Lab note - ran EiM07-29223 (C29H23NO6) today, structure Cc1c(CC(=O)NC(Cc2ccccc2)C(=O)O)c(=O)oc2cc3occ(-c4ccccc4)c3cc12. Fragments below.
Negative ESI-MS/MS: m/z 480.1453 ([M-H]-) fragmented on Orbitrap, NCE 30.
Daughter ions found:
M/Z:
436.1533,392.1635,300.1010,289.0852,209.0594,200.0702,199.0625,190.0496,164.0704,147.0440,118.0653,117.0337,82.0291
Intensity:
0.04,0.02,0.02,0.31,0.03,0.48,0.03,0.07,1.00,0.11,0.16,0.14,0.09
ann:
C28H22NO4-,C27H22NO2-,C20H14NO2-,C19H13O3-,-,-,-,C10H8NO3-,C9H10NO2-,C9H7O2-,C8H8N-,-,C4H4NO-
